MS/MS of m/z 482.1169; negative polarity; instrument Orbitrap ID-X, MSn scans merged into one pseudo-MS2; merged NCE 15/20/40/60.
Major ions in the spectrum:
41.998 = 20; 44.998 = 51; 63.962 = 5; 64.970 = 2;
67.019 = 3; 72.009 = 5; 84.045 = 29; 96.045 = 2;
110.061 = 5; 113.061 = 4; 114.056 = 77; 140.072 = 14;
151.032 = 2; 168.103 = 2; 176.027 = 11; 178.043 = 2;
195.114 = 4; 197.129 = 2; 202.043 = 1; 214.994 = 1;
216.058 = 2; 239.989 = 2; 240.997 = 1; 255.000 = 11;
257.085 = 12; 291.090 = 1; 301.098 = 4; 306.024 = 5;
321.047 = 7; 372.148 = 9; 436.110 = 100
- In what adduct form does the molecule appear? [M+HCOO]-
- What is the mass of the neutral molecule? 437.1176
- Can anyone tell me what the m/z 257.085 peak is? C15H14ClN2-
- Any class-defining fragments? 41.998 = cyanate
- Formula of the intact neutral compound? C20H24ClN3O4S
- So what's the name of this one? N-{1-[5-(3-CHLOROPHENYL)-4-METHYL-1,1-DIOXIDO-3-ISOTHIAZOLYL]-4-PIPERIDINYL}TETRAHYDRO-2-FURANCARBOXAMIDE
- Which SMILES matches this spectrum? CC1=C(c2cccc(Cl)c2)S(=O)(=O)N=C1N1CCC(NC(=O)C2CCCO2)CC1
